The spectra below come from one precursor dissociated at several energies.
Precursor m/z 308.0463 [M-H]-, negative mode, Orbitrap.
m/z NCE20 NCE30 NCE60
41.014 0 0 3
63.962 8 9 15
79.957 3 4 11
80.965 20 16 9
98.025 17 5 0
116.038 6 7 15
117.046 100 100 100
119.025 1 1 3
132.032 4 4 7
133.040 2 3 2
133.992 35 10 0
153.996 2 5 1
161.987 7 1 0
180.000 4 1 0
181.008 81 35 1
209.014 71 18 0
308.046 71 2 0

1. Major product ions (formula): 209.014 C7H5N4O2S-, 133.992 C3H4NO3S-, 98.025 C4H4NO2-, 79.957 O3S-, 63.962 O2S-
2. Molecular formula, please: C11H11N5O4S
3. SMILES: C1CC1(NS(=O)(=O)c1ccc(-n2cnnn2)cc1)C(=O)O
